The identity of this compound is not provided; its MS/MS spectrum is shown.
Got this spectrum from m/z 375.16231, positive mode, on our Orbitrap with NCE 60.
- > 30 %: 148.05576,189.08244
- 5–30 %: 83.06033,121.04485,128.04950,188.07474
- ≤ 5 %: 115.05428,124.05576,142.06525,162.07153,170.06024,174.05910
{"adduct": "[M+H]+", "formula": "C22H19FN4O", "groups": "amide; nitrile; benzene ring; imidazole; aryl fluoride", "smiles": "Cn1ccnc1C(NC(=O)C1CC1c1ccc(C#N)cc1)c1ccccc1F"}
